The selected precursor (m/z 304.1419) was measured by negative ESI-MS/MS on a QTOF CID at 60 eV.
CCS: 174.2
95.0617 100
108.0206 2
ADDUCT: [M-H]-
CANDIDATE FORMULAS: C14H19N5O3 (+1.3 ppm), C14H27NO2S2 (+2.8 ppm), C13H24ClN3O3 (-4.7 ppm); 18 CHNOPSFCl formulas within 10 ppm
FORMULA: C14H19N5O3
FRAGMENTS: 95.0617 C5H7N2-
NAME: 2-{4-[3-(3,5-dimethyl-1H-pyrazol-1-yl)butanamido]-1H-pyrazol-1-yl}acetic acid
SMILES: C(=O)(CC(C)n1nc(C)cc1C)Nc1cnn(CC(=O)O)c1
